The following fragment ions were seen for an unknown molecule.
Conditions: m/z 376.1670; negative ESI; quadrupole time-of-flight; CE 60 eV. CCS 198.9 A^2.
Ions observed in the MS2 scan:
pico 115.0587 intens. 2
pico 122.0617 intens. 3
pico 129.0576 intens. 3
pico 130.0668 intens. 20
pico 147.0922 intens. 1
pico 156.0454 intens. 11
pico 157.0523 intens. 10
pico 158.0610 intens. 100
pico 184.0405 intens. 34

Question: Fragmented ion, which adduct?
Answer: [M-H]-
Question: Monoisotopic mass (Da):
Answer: 377.1739
Question: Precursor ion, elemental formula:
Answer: C22H22N3O3-
Question: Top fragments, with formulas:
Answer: 184.0405 C11H6NO2-; 158.0610 C10H8NO-; 157.0523 C10H7NO-; 156.0454 C10H6NO-; 130.0668 C9H8N-
Question: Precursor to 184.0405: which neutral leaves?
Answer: C11H16N2O
Question: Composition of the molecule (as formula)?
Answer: C22H23N3O3
Question: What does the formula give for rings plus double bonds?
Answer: 13
Question: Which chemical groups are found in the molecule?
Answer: amide; aniline nitrogen; benzene ring; pyridine; morpholine
Question: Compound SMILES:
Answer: Cc1c(NC(=O)Cc2cc3ccccc3[nH]c2=O)cccc1N1CCOCC1
